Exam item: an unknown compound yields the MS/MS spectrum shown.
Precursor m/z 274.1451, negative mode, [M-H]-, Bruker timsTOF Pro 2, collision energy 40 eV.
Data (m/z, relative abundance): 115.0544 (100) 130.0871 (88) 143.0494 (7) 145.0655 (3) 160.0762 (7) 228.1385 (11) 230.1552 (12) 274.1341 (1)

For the [M-H]- case the neutral comes to 274.1451 + 1.0073 = 275.1524 Da.
Only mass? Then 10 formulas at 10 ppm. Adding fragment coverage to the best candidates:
C16H21NO3 +0.8 ppm, 100%
C13H22FNO4 -3.3 ppm, 49%
C10H22N5O2P +4.6 ppm, 43%
C9H18FN7O2 +6.5 ppm, 51%
C14H18FN5 -8.2 ppm, 52%
m/z 130.0871 -> C6H12NO2- (from C16H21NO3); no match within C14H18FN5.
Fragments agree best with C16H21NO3, which has 7 rings plus double bonds and a +0.8 ppm error.
Can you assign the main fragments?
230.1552 C15H20NO-, loss of carbon dioxide (CO2)
228.1385 C15H18NO-, loss of formic acid (or H2O + CO) (CH2O2)
160.0762 C10H10NO-, loss of C6H10O2
145.0655 C10H9O-, loss of C6H11NO2
143.0494 C10H7O-, loss of C6H13NO2
130.0871 C6H12NO2-, loss of C10H8O
115.0544 C9H7-, loss of C7H13NO3
Fragmentation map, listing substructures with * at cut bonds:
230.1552 *C(CC(C)C)NC(=O)C1Cc2ccccc2C1
228.1385 *C(CC(C)C)NC(=O)C1Cc2ccccc2C1
160.0762 *NC(=O)C1Cc2ccccc2C1
145.0655 *C(=O)C1Cc2ccccc2C1
Spectrum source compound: CC(C)CC(NC(=O)C1Cc2ccccc2C1)C(=O)O, C16H21NO3.
